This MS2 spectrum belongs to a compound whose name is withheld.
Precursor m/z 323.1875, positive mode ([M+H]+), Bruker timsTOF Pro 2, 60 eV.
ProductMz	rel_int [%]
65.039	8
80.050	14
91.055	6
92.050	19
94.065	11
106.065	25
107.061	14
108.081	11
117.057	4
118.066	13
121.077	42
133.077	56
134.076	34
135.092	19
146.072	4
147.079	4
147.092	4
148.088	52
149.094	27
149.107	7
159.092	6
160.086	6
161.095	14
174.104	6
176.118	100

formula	C19H22N4O
smiles	Cc1ncc2c(n1)CN(C(C)C(=O)N1CCc3ccccc31)CC2
